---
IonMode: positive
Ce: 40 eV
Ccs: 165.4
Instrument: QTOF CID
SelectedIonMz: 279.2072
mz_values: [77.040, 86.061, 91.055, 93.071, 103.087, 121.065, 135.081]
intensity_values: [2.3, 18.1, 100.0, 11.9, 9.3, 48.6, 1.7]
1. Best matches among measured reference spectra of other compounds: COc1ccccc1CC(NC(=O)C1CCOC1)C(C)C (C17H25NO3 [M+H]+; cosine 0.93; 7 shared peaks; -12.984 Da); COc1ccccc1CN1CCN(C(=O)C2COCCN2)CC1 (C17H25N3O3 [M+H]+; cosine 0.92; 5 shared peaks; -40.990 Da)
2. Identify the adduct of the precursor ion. [M+H]+
3. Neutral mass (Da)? 278.1994
4. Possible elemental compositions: C9H26N8S (-0.7 ppm), C16H26N2O2 (+1.8 ppm), C13H27FN2O3 (-2.3 ppm); 7 CHNOPSFCl formulas within 10 ppm
5. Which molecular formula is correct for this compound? C16H26N2O2
6. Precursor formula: C16H27N2O2+
7. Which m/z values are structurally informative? 91.055 = benzyl/tropylium; 77.040 = phenyl
8. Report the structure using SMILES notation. c1(OC)ccccc1CC(NC(=O)N(C)CC)C(C)C
